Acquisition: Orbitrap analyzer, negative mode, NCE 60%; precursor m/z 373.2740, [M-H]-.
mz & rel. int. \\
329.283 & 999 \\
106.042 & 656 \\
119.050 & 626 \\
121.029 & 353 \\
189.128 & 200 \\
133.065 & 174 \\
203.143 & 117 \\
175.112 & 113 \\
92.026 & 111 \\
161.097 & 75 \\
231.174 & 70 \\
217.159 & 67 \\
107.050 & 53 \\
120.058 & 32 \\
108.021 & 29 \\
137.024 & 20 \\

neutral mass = 374.2821
formula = C24H38O3
fragments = 329.283 C23H37O-, 203.143 C14H19O-, 189.128 C13H17O-, 175.112 C12H15O-, 133.065 C9H9O-, 121.029 C7H5O2-, 119.050 C8H7O-, 106.042 C7H6O-
class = Benzene and substituted derivatives / Benzoic acids and derivatives
np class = Polyketides; Aromatic polyketides; Catechols with side chains
name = Ginkgolic acid C17:1
smiles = CCCCCCC=CCCCCCCCCCc1cccc(O)c1C(=O)O
reported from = Ginkgo biloba
